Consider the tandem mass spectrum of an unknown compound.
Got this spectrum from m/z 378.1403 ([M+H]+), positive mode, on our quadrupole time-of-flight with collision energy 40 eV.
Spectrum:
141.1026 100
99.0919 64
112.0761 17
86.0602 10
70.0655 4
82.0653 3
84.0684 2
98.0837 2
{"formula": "C17H20FN5O2S", "smiles": "CC(=O)N1CCN(Cc2nnc(C(=O)NCc3ccc(F)cc3)s2)CC1"}
